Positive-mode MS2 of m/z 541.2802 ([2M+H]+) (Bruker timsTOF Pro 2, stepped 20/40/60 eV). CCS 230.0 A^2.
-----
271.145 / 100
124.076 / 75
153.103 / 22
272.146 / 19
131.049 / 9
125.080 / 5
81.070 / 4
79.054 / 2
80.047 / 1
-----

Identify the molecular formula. C16H18N2O2. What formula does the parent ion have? C32H37N4O4+. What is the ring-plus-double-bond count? 9. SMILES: O=C(NCc1coc2ccccc12)N1CC2CCC1C2.
